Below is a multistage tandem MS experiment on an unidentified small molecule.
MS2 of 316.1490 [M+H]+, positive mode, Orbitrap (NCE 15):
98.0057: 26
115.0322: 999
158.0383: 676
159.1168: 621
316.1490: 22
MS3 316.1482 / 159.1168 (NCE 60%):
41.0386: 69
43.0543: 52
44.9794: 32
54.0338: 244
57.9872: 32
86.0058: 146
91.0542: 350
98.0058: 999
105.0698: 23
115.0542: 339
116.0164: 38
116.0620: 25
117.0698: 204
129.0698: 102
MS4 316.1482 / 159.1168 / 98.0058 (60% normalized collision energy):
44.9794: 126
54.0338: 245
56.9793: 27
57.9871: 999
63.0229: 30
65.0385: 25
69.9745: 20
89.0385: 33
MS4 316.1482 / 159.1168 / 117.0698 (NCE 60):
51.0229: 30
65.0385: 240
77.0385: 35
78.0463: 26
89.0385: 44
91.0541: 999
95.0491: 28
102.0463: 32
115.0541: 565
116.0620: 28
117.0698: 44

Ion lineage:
C17H22N3OS+, minus C5H7N3OS gives C12H15+, minus C3H6 gives C9H9+
FORMULA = C17H21N3OS
SMILES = C1CC(NC(=O)NCc2nccs2)c2ccccc2C1(C)C
